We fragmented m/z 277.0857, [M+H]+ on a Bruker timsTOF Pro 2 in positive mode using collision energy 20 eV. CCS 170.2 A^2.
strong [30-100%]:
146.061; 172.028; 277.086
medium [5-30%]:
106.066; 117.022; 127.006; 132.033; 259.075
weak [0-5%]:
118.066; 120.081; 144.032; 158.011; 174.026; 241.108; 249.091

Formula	C13H13ClN4O
Rdbe	9
Groups	amide, pyridine, pyrazole, aryl chloride
Smiles	Cn1cc(Cl)c(NC(=O)C2CC2c2ccncc2)n1
Name	rac-(1R,2R)-N-(4-chloro-1-methyl-1H-pyrazol-3-yl)-2-(pyridin-4-yl)cyclopropane-1-carboxamide
